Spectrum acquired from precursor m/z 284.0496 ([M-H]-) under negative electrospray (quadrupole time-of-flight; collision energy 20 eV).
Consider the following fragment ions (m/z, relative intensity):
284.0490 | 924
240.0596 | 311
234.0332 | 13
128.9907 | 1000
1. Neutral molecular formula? C13H13ClFNO3
2. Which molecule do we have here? 1-(5-chloro-2-fluorobenzoyl)-3-methylpyrrolidine-3-carboxylic acid
3. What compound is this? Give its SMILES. CC1(C(=O)O)CCN(C(=O)c2cc(Cl)ccc2F)C1
